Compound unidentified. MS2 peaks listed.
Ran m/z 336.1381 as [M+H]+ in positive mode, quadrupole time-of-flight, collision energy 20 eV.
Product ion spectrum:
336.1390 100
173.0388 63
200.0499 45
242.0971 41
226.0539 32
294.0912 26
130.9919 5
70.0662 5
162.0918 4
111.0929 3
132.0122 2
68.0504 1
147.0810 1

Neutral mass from [M+H]+: 336.1381 - 1.0073 = 335.1308 Da.
At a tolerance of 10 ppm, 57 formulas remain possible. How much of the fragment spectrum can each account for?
C16H21N3O3S +1.4 ppm, 100%
C11H22ClN7OS +3.9 ppm, 100%
C10H22N7O2PS +4.5 ppm, 100%
C13H19F2N3O5 +4.6 ppm, 100%
Fragment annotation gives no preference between C16H21N3O3S and C13H19F2N3O5; C16H21N3O3S is the formula (+1.4 ppm, RDBE 8).
Formulas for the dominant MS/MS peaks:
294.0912 C13H16N3O3S+, loss of propene (C3H6)
242.0971 C10H16N3O2S+, loss of C6H6O
226.0539 C10H12NO3S+, loss of C6H10N2
162.0918 C10H12NO+, loss of C6H10N2O2S
130.9919 C3H3N2O2S+, loss of C13H19NO
70.0662 C4H8N+, loss of C12H14N2O3S; pyrrolinium (proline/pyrrolidine immonium)
Rough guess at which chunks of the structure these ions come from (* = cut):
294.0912 *n1cc(S(=O)(=O)N2CCC(Oc3ccccc3)C2)cn1
242.0971 *C1CCN(S(=O)(=O)c2cnn(C(C)C)c2)C1
226.0539 *S(=O)(=O)N1CCC(Oc2ccccc2)C1
162.0918 *N1CCC(Oc2ccccc2)C1
Verdict: 4-[(3-phenoxypyrrolidin-1-yl)sulfonyl]-1-(propan-2-yl)-1H-pyrazole, formula C16H21N3O3S, SMILES O(c1ccccc1)C1CCN(S(=O)(=O)c2cnn(C(C)C)c2)C1.
